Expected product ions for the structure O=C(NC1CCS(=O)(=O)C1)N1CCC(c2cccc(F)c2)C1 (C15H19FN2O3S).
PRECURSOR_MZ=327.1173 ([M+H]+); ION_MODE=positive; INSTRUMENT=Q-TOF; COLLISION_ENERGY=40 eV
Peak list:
strong (>30%): 109.0457 149.0767
medium (5-30%): 129.0708 134.0531 147.0612
weak (<5%): 164.0874 192.0826
